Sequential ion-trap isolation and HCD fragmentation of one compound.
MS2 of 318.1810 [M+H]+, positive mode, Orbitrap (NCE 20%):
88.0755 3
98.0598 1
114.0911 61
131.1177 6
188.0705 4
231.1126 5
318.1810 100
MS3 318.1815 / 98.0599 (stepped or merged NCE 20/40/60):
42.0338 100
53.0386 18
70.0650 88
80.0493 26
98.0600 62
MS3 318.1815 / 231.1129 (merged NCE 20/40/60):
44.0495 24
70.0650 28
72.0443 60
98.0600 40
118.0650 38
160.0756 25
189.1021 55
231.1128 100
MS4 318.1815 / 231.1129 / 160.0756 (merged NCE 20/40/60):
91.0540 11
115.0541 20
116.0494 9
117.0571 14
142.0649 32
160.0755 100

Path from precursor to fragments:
C17H24N3O3+, minus C12H16N2O2 gives C5H8NO+
C17H24N3O3+, minus C4H9NO gives C13H15N2O2+, minus C3H5NO gives C10H10NO+
formula: C17H23N3O3
smiles: Cc1ccc(N2C(=O)CC(NCCN3CCOCC3)C2=O)cc1
name: 1-(4-methylphenyl)-3-{[2-(4-morpholinyl)ethyl]amino}-2,5-pyrrolidinedione
